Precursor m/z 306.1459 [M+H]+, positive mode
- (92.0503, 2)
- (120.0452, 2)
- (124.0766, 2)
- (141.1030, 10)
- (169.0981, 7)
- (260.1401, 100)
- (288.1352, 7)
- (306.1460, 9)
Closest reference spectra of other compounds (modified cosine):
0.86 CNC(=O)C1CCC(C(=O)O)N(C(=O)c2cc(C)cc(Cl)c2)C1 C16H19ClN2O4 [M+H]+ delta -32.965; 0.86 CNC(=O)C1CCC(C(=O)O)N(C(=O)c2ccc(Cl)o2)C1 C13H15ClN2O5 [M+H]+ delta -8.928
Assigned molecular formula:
C15H19N3O4
PRECURSOR_FORMULA:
C15H20N3O4+
Key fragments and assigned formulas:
260.1401 C14H18N3O2+; 169.0981 C8H13N2O2+; 141.1030 C7H13N2O+
In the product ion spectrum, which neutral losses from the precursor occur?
CH2O2 (formic acid (or H2O + CO)) to 260.1401
Please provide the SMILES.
Cc1cccnc1C(=O)N1CC(C(=O)NC)CCC1C(=O)O
Q: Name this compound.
(2S,5S)-5-(methylcarbamoyl)-1-(3-methylpyridine-2-carbonyl)piperidine-2-carboxylic acid
Instrument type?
Bruker timsTOF Pro 2
CE:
20 eV
